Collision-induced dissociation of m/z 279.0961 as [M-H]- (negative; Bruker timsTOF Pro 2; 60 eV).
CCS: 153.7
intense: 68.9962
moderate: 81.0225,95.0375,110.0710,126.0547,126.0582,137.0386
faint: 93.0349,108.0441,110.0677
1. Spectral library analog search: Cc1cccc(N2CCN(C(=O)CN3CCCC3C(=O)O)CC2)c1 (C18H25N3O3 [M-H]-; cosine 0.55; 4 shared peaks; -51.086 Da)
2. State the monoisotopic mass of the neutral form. 280.1035
3. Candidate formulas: C11H15F3N2O3 (-0.4 ppm), C13H19ClF2O2 (-2.8 ppm), C8H17ClN6O3 (-6.0 ppm), C9H12F4N6 (-9.2 ppm); 28 CHNOPSFCl formulas within 10 ppm
4. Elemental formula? C11H15F3N2O3
5. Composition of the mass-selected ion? C11H14F3N2O3-
6. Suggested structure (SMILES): CCc1nocc1C(=O)NC(C)(C)C(O)C(F)(F)F
